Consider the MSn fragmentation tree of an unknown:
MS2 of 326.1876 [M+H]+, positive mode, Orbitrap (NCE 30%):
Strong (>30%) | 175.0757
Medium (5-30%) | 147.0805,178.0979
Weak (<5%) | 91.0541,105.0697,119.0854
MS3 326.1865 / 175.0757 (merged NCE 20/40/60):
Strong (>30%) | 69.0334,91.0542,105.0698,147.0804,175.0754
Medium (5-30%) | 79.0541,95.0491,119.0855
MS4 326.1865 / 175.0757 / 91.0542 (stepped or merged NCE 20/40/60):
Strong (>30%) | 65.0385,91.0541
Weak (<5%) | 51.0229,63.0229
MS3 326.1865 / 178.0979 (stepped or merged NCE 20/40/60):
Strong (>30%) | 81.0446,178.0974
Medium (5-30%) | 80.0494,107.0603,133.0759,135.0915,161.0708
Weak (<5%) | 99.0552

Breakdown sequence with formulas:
C19H24N3O2+, minus C8H13N3 gives C11H11O2+, minus C4H4O2 gives C7H7+
C19H24N3O2+, minus C10H12O gives C9H12N3O+
Q: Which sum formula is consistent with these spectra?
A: C19H23N3O2
Q: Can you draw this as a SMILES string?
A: O=C(c1cc(C2CC2)oc1C1CC1)N1CCCC(c2ccn[nH]2)C1
